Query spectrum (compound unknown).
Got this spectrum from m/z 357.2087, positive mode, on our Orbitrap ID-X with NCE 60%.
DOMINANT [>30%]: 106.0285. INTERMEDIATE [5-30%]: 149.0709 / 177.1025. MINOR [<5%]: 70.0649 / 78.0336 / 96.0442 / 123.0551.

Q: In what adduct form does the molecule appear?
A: [M+H]+
Q: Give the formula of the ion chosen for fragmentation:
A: C20H26FN4O+
Q: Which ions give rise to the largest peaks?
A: 177.1025 C10H13N2O+; 149.0709 C8H9N2O+; 106.0285 C6H4NO+
Q: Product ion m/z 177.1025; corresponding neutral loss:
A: C10H13FN2
Q: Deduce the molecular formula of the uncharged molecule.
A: C20H25FN4O
Q: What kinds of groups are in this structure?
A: amide; tertiary amine; aniline nitrogen; benzene ring; pyridine; piperazine; aryl fluoride
Q: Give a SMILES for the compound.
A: CC(CCN1CCN(c2ccc(F)cc2)CC1)NC(=O)c1cccnc1
Q: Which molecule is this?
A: Niaprazine
